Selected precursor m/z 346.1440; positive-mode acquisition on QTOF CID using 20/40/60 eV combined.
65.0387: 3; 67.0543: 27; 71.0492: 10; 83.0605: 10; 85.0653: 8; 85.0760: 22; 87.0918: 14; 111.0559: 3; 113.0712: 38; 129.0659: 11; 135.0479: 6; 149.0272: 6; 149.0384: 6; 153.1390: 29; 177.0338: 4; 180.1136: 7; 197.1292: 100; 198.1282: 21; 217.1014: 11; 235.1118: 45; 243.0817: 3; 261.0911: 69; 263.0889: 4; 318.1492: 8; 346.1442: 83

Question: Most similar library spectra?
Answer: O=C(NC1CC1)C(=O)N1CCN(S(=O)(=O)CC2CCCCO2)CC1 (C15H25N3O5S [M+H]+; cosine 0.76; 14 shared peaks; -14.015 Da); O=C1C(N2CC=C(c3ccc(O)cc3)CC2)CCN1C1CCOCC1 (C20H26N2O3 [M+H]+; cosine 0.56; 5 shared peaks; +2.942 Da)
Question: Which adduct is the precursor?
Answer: [M+H]+
Question: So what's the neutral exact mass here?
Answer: 345.1358
Question: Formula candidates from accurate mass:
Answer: C14H21ClFN5O2 (-0.2 ppm), C13H29FNO2PS2 (+1.7 ppm), C14H23N3O5S (+2.6 ppm), C10H23N3O10 (-4.7 ppm), C15H16FN7O2 (+5.1 ppm); 65 CHNOPSFCl formulas within 10 ppm
Question: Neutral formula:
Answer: C14H23N3O5S
Question: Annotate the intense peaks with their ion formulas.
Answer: 261.0911 C10H17N2O4S+, 235.1118 C9H19N2O3S+, 113.0712 C5H9N2O+
Question: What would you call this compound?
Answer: N-cyclopropyl-2-oxo-2-{4-[(oxolan-2-yl)methanesulfonyl]piperazin-1-yl}acetamide
Question: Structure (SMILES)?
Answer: O=C(NC1CC1)C(=O)N1CCN(S(=O)(=O)CC2CCCO2)CC1
